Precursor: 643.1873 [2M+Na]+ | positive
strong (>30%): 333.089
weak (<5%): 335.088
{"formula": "C14H18N2O4S", "precursor_ion": "C28H36N4NaO8S2+", "instrument": "Bruker timsTOF Pro 2", "collision_energy": "stepped 20/40/60 eV", "ccs": "253.8"}
